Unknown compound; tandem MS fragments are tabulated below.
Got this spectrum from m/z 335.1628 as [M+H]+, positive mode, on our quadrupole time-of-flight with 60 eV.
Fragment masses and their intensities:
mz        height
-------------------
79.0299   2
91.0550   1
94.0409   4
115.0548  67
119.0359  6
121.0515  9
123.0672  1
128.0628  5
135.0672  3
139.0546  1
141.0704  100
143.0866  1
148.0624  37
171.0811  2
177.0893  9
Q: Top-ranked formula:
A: C18H18N6O
Q: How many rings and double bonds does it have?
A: 13
Q: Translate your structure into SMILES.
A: COc1ccc2ccccc2c1CNc1nc(N)c2cnn(C)c2n1
Q: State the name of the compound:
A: N6-[(2-methoxynaphthalen-1-yl)methyl]-1-methyl-1H-pyrazolo[3,4-d]pyrimidine-4,6-diamine
